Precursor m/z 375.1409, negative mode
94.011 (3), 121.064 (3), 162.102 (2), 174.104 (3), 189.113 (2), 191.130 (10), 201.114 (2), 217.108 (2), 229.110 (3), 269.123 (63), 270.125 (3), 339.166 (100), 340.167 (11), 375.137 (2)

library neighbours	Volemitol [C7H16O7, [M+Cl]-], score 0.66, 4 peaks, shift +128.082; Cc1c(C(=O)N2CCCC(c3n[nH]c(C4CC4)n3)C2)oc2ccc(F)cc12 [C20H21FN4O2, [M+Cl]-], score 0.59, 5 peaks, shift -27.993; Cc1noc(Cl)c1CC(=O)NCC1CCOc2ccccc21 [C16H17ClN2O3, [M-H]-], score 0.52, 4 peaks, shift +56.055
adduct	[M+Cl]-
formula	C16H22F2N4O2
fragments	339.166 C16H21F2N4O2-; 229.110 C12H13N4O-; 191.130 C10H15N4-; 94.011 C2H2F2NO-
smiles	O=C(N1CCCC(c2n[nH]c(C3CC3)n2)C1)C(F)(F)C1(O)CCC1
instrument	Bruker timsTOF Pro 2
collision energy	stepped 20/40/60 eV
ccs	186.3
